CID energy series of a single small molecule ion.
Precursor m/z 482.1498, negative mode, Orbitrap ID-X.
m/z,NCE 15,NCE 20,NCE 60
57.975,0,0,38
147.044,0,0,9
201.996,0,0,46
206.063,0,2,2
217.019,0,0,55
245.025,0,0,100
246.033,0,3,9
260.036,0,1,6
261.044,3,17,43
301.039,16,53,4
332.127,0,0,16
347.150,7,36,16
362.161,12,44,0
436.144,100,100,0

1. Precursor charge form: [M+HCOO]-
2. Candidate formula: C22H23N5O3S
3. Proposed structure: c12oc(-c3nnc(SCC(=O)Nc4ccccc4C(C)C)n3N)cc1cccc2OC
